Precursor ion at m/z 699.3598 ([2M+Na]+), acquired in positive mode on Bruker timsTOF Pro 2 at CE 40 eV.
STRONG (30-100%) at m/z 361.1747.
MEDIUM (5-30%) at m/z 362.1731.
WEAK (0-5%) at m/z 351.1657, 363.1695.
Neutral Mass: 338.1855
Formula: C18H22N6O
Fragments: 361.1747 C18H22N6NaO+
Rdbe: 11
